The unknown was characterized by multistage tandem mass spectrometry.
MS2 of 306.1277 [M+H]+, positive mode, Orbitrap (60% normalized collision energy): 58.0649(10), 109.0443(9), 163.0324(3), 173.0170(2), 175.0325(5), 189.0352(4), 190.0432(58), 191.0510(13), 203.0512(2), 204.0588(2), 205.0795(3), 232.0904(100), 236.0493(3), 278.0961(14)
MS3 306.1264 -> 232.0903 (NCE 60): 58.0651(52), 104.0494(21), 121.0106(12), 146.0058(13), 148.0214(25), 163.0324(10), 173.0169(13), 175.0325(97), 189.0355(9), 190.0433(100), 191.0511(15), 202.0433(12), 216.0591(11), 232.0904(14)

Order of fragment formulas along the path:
C15H20N3O2S+ -(C3H6O2)-> C12H14N3S+
{"formula": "C15H19N3O2S", "smiles": "CCCNc1ncnc2sc3c(c12)C(C(=O)OCC)CC3"}
